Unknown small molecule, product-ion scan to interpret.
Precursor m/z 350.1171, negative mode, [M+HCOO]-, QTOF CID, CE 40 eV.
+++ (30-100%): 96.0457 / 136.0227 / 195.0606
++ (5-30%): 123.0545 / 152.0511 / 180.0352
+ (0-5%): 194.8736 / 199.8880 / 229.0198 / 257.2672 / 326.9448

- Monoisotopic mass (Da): 305.1198
- Precursor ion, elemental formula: C16H20N3O4S-
- Determine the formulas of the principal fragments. 195.0606 C9H11N2OS-; 136.0227 C7H6NS-; 96.0457 C5H6NO-
- Give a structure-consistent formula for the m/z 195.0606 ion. C9H11N2OS-
- Precursor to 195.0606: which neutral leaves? C7H9NO3
- Molecular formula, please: C15H19N3O2S
- DBE: 8
- Can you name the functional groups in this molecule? urea, thioether, benzene ring
- Which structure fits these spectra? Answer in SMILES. C(NC(=O)NCc1ccc(SC)cc1)c1c(C)noc1C
- Identified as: 3-[(3,5-dimethyl-1,2-oxazol-4-yl)methyl]-1-{[4-(methylsulfanyl)phenyl]methyl}urea
